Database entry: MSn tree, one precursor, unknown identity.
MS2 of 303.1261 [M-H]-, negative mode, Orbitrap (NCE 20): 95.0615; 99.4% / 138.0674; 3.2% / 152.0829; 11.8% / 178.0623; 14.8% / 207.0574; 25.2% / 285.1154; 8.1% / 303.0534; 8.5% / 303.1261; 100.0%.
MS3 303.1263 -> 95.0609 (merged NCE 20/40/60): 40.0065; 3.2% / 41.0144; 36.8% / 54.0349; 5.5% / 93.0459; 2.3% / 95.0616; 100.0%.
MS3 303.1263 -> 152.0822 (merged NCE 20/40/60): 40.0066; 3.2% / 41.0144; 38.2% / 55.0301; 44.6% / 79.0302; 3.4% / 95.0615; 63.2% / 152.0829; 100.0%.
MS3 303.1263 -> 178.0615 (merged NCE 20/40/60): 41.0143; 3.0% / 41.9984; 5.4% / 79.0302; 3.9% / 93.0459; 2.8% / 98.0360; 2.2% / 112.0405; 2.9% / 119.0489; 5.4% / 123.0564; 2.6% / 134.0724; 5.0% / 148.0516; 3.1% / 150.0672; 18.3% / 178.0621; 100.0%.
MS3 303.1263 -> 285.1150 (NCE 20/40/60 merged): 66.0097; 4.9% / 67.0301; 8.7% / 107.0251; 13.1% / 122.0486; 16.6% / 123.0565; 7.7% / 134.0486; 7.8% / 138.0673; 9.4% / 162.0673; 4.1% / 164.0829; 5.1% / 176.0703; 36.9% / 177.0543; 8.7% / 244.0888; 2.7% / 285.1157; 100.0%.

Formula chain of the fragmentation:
C15H16FN4O2- -(C10H9FN2O2)-> C5H7N2-
C15H16FN4O2- -(C8H6FNO)-> C7H10N3O-
C15H16FN4O2- -(C7H8FN)-> C8H8N3O2-
C15H16FN4O2- -(H2O)-> C15H14FN4O-
Formula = C15H17FN4O2
Smiles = Cc1nc(N)n(CC(=O)NCc2ccc(F)cc2)c(=O)c1C
